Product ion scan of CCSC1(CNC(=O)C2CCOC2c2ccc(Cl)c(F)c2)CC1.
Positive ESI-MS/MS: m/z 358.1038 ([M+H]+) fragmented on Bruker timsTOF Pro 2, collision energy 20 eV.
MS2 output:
- large (30-100%): 115.058; 130.033; 158.064
- medium (5-30%): 87.027; 96.045; 132.085; 272.068; 278.075; 296.086; 358.105
- small (0-5%): 69.035; 75.027; 81.071; 130.069; 131.077; 183.037; 243.106
